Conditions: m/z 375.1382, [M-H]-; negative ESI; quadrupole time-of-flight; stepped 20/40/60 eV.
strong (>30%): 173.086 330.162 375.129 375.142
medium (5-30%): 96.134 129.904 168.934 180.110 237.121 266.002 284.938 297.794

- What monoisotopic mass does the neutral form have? 376.1457
- What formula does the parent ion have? C19H23N2O4S-
- What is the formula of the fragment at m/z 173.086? C11H11NO-
- Elemental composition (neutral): C19H24N2O4S
- Identify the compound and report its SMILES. O=C(Nc1ccc(S(=O)(=O)N2CC3CC4CC3C2C4O)cc1)C1CCC1
- Identify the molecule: N-[4-({2-hydroxy-4-azatricyclo[4.2.1.0,3,7]nonan-4-yl}sulfonyl)phenyl]cyclobutanecarboxamide
